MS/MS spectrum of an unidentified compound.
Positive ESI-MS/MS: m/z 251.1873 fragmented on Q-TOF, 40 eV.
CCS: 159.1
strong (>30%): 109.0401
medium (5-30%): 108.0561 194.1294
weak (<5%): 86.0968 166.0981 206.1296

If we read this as [M+H]+, the neutral should be 251.1873 - 1.0073 = 250.1800 Da.
Tolerance 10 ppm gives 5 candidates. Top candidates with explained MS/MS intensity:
C10H23FN4O2 -1.9 ppm, 2%
C13H22N4O +2.6 ppm, 100%
C11H27N2O2P -4.0 ppm, 2%
C13H22N4O was retained as the molecular formula: +2.6 ppm, RDBE 5, best fragment agreement.
Diagnostic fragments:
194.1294 C10H16N3O+, loss of C3H7N
109.0401 C5H5N2O+, loss of C8H18N2
108.0561 C5H6N3+, loss of C8H17NO
86.0968 C5H12N+, loss of C8H11N3O
Fragments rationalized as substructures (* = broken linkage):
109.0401 *C(=O)c1ccn(C)n1
The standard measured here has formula C13H22N4O and structure CCN1C(C)CN(C(=O)c2ccn(C)n2)CC1C.
